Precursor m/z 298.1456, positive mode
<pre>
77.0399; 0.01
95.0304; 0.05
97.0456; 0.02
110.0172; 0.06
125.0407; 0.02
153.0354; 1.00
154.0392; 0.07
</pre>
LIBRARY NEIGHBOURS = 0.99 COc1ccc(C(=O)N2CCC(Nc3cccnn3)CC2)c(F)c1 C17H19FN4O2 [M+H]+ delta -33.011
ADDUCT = [M+H]+
FORMULA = C15H20FNO4
PRECURSOR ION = C15H21FNO4+
NAME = 2-[N-(2,2-dimethylpropyl)-1-(2-fluoro-4-methoxyphenyl)formamido]acetic acid
SMILES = COc1ccc(C(=O)N(CC(=O)O)CC(C)(C)C)c(F)c1
INSTRUMENT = Bruker timsTOF Pro 2
COLLISION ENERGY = 40 eV
CCS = 240.0
